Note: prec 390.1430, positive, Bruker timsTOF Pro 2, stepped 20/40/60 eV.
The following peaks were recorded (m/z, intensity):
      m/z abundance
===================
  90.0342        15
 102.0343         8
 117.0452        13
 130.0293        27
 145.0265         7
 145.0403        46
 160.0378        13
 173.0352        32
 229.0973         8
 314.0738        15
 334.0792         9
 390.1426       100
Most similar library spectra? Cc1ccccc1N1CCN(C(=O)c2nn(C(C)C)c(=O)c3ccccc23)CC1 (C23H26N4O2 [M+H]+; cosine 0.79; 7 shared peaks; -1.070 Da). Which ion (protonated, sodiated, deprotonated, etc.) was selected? [M+H]+. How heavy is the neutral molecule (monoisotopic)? 389.1351. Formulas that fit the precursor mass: C15H24N3O7P (+1.4 ppm), C20H18F3N3O2 (+1.6 ppm), C15H19N9O2S (-6.5 ppm), C19H26Cl2FNO2 (+8.4 ppm); 117 CHNOPSFCl formulas within 10 ppm. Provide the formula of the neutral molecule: C20H18F3N3O2. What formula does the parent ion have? C20H19F3N3O2+. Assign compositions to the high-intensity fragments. 314.0738 C16H10F2N3O2+; 173.0352 C9H5N2O2+; 160.0378 C7H5F3N+; 130.0293 C8H4NO+; 90.0342 C6H4N+. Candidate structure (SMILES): c12ccccc1c(C(=O)Nc1cccc(C(F)(F)F)c1)nn(CCCC)c2=O.
